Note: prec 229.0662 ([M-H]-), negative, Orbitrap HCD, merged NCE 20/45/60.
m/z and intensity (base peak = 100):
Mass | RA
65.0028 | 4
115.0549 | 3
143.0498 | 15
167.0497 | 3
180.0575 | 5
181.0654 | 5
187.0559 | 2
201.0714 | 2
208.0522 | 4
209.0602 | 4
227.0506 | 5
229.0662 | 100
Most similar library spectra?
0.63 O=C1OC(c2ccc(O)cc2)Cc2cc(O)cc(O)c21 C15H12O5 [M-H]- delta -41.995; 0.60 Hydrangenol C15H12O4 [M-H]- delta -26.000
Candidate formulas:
C6H15FN2O4S (-0.8 ppm), C9H11F5O (+2.0 ppm), C14H11FO2 (-3.6 ppm), C9H14N2O3S (+4.2 ppm), C6H13ClF2N4O (-4.9 ppm); 9 CHNOPSFCl formulas within 5 ppm
Determine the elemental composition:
C14H11FO2
So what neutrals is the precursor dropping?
FH (hydrogen fluoride) to 209.0602
Structure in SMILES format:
Oc1ccc(C=Cc2cc(O)cc(F)c2)cc1
